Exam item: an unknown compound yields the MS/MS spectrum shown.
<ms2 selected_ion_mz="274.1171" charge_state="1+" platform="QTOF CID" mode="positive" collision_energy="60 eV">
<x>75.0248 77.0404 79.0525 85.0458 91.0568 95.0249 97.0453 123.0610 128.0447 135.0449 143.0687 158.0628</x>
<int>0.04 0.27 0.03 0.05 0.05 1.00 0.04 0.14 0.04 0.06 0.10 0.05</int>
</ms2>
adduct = [M+H-H2O]+
neutral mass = 291.1195
precursor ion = C12H15F3N3O+
fragments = 97.0453 C6H6F+, 95.0249 C4H3N2O+, 85.0458 C5H6F+
formula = C12H16F3N3O2
rdbe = 5
groups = amide, alcohol, pyrazole, trifluoromethyl
smiles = O=C(NCC1(O)CCCC(C(F)(F)F)C1)c1cc[nH]n1
